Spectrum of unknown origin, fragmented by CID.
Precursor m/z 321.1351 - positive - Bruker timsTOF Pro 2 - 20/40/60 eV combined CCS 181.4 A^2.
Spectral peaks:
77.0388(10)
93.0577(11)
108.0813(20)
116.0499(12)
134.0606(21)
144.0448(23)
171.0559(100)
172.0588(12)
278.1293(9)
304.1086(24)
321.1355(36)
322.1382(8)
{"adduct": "[M+H]+", "fragments": "304.1086 C18H14N3O2+; 171.0559 C10H7N2O+; 144.0448 C9H6NO+; 134.0606 C8H8NO+; 108.0813 C7H10N+", "diagnostic_ions": "77.0388 = phenyl", "formula": "C18H16N4O2", "rdbe": "13", "groups": "amide; benzene ring; pyrazole", "smiles": "Cc1cc(NC(=O)c2c[nH]nc2-c2ccccc2)ccc1C(N)=O"}
